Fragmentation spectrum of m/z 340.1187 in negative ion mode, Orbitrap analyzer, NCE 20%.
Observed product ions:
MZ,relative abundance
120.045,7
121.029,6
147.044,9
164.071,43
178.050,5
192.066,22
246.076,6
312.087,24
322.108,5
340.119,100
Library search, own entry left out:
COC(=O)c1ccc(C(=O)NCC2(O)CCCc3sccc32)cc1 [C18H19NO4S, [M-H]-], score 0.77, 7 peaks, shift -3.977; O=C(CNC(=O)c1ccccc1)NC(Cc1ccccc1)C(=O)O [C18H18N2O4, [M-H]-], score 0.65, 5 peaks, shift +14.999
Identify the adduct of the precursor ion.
[M-H]-
Which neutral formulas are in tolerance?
C19H19NO5 (-1.0 ppm), C14H20ClN5O3 (+1.5 ppm), C10H21F2N7S2 (-2.4 ppm), C12H25ClN3O4P (-3.4 ppm), C10H18F3N7OS (+4.1 ppm); 30 CHNOPSFCl formulas within 5 ppm
Neutral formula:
C19H19NO5
Predicted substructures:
ester; amide; alcohol; methoxy; benzene ring
Give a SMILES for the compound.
COC(=O)c1ccc(C(=O)NCC2(O)CCOc3ccccc32)cc1
